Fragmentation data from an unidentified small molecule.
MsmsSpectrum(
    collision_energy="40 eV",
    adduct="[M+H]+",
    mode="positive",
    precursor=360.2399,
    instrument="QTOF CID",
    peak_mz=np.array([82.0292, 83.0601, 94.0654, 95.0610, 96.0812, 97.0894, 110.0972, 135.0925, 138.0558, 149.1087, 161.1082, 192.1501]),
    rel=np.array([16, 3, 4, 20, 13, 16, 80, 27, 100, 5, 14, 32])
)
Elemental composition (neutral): C19H29N5O2
Which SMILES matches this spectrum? CCc1onc(C)c1C(=O)N(C)CC1CCCN(C)C1c1ccnn1C
